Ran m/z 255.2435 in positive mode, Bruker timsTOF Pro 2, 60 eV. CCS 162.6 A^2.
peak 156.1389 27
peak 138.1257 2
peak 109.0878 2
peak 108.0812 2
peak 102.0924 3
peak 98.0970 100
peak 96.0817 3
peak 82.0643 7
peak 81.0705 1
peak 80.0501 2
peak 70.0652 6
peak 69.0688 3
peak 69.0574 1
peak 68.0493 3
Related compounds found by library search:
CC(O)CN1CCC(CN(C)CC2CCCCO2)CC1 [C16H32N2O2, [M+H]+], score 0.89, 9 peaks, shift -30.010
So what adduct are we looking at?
[M+H]+
Deduce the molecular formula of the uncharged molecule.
C15H30N2O
What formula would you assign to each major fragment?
156.1389 C9H18NO+, 98.0970 C6H12N+, 82.0643 C5H8N+
What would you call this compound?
1-(4-{[(cyclopentylmethyl)amino]methyl}piperidin-1-yl)propan-2-ol
Write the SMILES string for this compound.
CC(O)CN1CCC(CNCC2CCCC2)CC1
